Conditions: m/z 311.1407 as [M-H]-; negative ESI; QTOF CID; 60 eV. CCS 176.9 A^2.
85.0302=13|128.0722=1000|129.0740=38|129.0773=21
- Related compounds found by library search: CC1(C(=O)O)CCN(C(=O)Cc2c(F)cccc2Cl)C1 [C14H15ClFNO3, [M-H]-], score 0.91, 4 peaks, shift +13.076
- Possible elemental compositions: C11H26ClN4O2P (-0.7 ppm), C18H20N2O3 (+1.9 ppm), C11H25N2O6P (+9.5 ppm); 37 CHNOPSFCl formulas within 10 ppm
- Elemental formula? C18H20N2O3
- Can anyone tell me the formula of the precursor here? C18H19N2O3-
- Which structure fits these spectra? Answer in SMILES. CC1(C(=O)O)CCN(C(=O)NCc2ccc3ccccc3c2)C1
